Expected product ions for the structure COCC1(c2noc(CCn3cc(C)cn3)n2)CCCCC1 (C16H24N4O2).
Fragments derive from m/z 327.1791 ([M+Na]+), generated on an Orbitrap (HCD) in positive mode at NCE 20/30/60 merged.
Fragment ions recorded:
**Large (over 30%)** 327.1792
**Medium (5 to 30%)** 119.0213 245.1260 247.0630
**Small (up to 5%)** 159.0522
